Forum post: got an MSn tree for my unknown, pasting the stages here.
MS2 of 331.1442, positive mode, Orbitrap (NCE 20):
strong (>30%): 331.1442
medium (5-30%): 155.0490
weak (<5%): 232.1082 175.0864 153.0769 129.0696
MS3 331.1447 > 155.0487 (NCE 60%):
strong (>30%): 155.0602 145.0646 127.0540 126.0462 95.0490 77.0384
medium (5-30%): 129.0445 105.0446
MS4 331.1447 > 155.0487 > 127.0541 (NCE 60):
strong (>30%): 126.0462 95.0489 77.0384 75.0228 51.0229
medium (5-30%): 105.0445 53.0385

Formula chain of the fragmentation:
C21H19N2O2+ -(C10H12N2O)-> C11H7O+ -(CO)-> C10H7+
adduct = [M+H]+
formula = C21H18N2O2
smiles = O=C1CCc2cc(NC(=O)c3cccc4ccccc34)ccc2N1C
